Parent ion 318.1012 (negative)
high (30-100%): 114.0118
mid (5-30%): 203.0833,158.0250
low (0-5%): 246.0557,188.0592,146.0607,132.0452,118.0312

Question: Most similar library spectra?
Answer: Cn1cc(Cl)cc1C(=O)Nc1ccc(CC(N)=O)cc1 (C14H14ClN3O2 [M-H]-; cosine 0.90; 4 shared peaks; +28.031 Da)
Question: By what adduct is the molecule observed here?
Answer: [M-H]-
Question: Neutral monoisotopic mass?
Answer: 319.1088
Question: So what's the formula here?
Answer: C16H18ClN3O2
Question: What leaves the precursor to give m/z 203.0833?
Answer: C5H6ClN
Question: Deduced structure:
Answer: CN(C)C(=O)Cc1ccc(NC(=O)c2cc(Cl)cn2C)cc1
Question: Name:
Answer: 4-chloro-N-{4-[(dimethylcarbamoyl)methyl]phenyl}-1-methyl-1H-pyrrole-2-carboxamide
Question: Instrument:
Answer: Bruker timsTOF Pro 2
Question: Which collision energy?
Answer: 40 eV
Question: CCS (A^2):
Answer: 183.0
